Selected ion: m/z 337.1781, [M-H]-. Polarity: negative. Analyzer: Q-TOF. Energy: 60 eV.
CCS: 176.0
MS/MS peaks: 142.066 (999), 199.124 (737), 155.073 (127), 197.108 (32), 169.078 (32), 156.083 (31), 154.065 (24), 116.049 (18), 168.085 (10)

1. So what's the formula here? C18H22N6O
2. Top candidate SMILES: C1CN(C(=O)NCc2ncn(C)n2)CCC1c1c[nH]c2ccccc12
